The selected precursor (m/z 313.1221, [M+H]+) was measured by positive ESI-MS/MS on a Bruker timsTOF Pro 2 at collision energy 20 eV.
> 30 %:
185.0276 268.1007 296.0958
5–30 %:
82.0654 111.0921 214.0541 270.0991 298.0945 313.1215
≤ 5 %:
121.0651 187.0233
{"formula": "C14H20N2O4S", "smiles": "c1(OCC)ccc(S(=O)(=O)N2CCC(C(N)=O)CC2)cc1"}
